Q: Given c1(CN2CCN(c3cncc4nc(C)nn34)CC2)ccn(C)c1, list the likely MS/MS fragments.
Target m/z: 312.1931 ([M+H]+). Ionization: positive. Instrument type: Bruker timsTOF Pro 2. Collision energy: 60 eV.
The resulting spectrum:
-----
94.0655 | 100 C6H8N+
93.0577 | 16 C6H7N+
78.0337 | 9 C5H4N+
-----
